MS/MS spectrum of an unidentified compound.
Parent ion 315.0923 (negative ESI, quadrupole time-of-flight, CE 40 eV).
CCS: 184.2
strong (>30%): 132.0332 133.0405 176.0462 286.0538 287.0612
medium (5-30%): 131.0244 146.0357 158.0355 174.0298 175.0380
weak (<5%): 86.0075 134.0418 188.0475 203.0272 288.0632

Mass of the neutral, [M-H]- basis: 315.0923 + 1.0073 = 316.0996 Da
Exam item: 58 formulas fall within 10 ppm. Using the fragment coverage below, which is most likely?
C15H16N4O2S +0.6 ppm, 99%
C12H17FN4O3S -3.0 ppm, 99%
C10H17ClN8S +3.3 ppm, 98%
C10H11F3N8O -3.8 ppm, 98%
C12H14F2N4O4 +4.0 ppm, 99%
Fragments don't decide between C15H16N4O2S and C12H14F2N4O4 here. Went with C15H16N4O2S (+0.6 ppm, RDBE 10).
Product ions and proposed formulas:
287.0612 C13H11N4O2S-, loss of ethylene (C2H4)
286.0538 C13H10N4O2S-, loss of C2H5
176.0462 C8H6N3O2-, loss of C7H9NS
133.0405 C7H5N2O-, loss of C8H10N2OS
132.0332 C7H4N2O-, loss of C8H11N2OS
Note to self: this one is CCOc1nc2cc(C(=O)NCc3cnc(C)s3)ccc2[nH]1, C15H16N4O2S.
